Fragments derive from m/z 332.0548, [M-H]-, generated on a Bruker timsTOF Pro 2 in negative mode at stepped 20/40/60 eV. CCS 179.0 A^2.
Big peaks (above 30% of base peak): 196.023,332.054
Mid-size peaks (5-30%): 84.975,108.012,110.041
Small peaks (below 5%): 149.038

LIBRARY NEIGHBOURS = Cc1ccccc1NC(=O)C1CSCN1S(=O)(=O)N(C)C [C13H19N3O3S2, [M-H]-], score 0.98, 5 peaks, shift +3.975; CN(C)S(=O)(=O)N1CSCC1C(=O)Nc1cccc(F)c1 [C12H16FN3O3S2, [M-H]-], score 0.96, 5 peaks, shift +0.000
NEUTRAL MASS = 333.0617
FORMULA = C12H16FN3O3S2
SMILES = CN(C)S(=O)(=O)N1CSCC1C(=O)Nc1ccc(F)cc1
NAME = 3-(dimethylsulfamoyl)-N-(4-fluorophenyl)-1,3-thiazolidine-4-carboxamide
